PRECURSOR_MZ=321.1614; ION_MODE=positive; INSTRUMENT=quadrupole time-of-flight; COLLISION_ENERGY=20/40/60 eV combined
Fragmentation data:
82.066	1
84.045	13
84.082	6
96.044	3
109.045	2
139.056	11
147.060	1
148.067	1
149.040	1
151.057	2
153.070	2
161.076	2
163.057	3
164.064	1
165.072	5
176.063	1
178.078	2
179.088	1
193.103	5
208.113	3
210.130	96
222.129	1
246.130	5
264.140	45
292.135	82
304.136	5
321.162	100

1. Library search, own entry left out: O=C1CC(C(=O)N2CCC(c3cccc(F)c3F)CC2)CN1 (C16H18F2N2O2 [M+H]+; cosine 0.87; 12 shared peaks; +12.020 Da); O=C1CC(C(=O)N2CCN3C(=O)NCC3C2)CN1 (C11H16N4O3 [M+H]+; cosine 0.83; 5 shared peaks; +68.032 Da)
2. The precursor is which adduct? [M+H]+
3. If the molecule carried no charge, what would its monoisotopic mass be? 320.1536
4. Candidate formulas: C19H25ClO2 (-0.6 ppm), C8H23F2N6O3P (+1.2 ppm), C17H21FN2O3 (+1.6 ppm), C12H25ClN6S (-2.7 ppm), C15H21ClN6 (+7.8 ppm); 34 CHNOPSFCl formulas within 10 ppm
5. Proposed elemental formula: C17H21FN2O3
6. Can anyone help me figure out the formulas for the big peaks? 292.135 C16H19FNO3+; 264.140 C15H19FNO2+; 210.130 C12H17FNO+
7. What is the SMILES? COc1cccc(C2CCN(C(=O)C3CNC(=O)C3)CC2)c1F
